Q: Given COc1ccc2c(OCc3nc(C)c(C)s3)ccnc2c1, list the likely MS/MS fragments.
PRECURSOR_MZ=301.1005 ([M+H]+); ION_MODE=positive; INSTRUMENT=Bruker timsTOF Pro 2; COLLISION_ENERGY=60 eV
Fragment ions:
mass	Height
86.019	100
126.038	54
70.996	46
133.053	24
85.012	18
161.048	5
99.027	4
176.071	4
